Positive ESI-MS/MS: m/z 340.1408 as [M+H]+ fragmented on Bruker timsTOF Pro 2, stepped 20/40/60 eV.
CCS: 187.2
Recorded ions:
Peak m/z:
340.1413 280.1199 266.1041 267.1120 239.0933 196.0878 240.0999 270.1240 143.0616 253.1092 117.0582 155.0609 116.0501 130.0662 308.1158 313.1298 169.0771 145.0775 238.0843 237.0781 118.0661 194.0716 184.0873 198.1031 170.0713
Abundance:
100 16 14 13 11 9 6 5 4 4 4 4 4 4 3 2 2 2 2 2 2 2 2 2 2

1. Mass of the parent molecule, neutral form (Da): 339.1331
2. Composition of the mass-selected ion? C17H18N5O3+
3. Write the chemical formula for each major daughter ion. 280.1199 C15H14N5O+; 266.1041 C14H12N5O+; 239.0933 C13H11N4O+
4. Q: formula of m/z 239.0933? C13H11N4O+
5. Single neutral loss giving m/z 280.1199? C2H4O2
6. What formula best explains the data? C17H17N5O3
7. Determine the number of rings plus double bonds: 12
8. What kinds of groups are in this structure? amide; methoxy; aniline nitrogen; benzene ring; pyrimidine
9. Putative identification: 2-methoxy-1-[5-({3-methyl-[1,2]oxazolo[5,4-d]pyrimidin-4-yl}amino)-2,3-dihydro-1H-indol-1-yl]ethan-1-one
10. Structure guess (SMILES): COCC(=O)N1CCc2cc(Nc3ncnc4onc(C)c34)ccc21
